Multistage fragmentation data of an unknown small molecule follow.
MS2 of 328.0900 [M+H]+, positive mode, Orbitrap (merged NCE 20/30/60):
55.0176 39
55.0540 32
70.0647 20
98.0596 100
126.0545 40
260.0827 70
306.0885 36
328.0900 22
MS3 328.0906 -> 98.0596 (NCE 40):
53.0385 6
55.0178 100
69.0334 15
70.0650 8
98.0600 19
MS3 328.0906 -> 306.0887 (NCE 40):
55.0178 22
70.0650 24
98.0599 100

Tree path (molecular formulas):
C14H13F3N3O3+ -(C9H5F3N2O2)-> C5H8NO+
- Which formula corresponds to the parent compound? C14H12F3N3O3
- Suggested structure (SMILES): C1CNC(=O)CC1c1nc(-c2cc(OC(F)F)ccc2F)no1
